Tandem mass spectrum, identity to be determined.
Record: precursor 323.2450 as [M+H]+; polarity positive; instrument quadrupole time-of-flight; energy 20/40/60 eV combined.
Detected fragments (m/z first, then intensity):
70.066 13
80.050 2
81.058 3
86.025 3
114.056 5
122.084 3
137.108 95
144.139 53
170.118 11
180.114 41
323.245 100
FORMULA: C17H30N4O2
SMILES: Cc1nn(C)c(C)c1CCNC(=O)N1CCC(OCC(C)C)C1
